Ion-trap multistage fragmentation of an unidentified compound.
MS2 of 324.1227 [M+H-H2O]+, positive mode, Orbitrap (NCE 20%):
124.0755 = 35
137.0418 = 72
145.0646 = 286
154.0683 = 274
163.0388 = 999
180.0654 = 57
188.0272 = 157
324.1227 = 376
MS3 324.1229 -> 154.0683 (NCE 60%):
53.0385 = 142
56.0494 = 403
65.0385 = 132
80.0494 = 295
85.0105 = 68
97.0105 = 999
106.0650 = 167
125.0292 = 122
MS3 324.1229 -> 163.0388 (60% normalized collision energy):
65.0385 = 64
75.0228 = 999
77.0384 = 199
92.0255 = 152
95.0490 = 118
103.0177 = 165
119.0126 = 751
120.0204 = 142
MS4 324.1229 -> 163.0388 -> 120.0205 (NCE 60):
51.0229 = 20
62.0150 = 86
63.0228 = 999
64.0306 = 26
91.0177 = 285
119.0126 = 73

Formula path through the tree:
C19H18NO4+ -(C10H11NO)-> C9H7O3+ -(C2H3O)-> C7H4O2+
Question: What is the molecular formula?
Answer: C19H19NO5
Question: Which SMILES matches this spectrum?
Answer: O=C(OC)c1ccc(C(=O)NCC2(O)CCOc3ccccc32)cc1
